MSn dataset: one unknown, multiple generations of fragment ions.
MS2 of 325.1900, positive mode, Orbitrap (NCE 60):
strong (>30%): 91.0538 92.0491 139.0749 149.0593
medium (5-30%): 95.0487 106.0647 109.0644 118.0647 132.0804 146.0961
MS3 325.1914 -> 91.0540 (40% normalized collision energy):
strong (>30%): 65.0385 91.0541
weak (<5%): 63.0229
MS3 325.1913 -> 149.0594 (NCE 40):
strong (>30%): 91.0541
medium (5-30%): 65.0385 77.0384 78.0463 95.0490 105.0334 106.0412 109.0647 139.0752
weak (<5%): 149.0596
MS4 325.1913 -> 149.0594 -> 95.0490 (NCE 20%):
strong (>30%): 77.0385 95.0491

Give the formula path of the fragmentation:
C20H25N2O2+ -(C13H18N2O2)-> C7H7+
C20H25N2O2+ -(C11H16N2)-> C9H9O2+ -(C3H2O)-> C6H7O+
Which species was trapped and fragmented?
[M+H]+
What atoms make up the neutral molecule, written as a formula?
C20H24N2O2
Deduced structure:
COc1cc(C(=O)N2CCC(Cc3cccnc3)CC2)ccc1C
